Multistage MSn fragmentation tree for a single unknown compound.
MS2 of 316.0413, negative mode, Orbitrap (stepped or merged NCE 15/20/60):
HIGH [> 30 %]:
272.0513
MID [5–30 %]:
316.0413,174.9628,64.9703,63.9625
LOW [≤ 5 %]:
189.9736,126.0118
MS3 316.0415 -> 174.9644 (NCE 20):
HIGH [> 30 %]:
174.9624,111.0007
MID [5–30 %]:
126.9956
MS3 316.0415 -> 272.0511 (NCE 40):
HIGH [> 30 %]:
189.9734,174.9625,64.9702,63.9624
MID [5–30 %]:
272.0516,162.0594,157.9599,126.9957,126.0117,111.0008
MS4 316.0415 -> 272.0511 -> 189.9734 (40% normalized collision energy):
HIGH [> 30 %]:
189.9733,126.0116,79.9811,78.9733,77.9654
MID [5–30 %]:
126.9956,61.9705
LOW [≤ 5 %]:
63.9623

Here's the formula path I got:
C13H15ClNO4S- -(CO2)-> C12H15ClNO2S- -(C6H10)-> C6H5ClNO2S-
State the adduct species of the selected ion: [M-H]-. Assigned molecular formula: C13H16ClNO4S. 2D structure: O=C(O)CC1CCCCN1S(=O)(=O)c1ccc(Cl)cc1.
